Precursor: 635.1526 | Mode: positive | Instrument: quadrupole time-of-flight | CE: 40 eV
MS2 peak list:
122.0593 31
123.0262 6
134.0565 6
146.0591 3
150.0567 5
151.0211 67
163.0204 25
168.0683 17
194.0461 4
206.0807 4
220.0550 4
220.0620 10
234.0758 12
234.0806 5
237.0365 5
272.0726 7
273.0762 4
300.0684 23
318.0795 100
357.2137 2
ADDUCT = [2M+H]+
FORMULA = C16H15NO4S
SMILES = O=C(O)COc1cccc(NC(=O)C2CC2c2ccsc2)c1
NAME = rac-2-{3-[(1R,2R)-2-(thiophen-3-yl)cyclopropaneamido]phenoxy}acetic acid
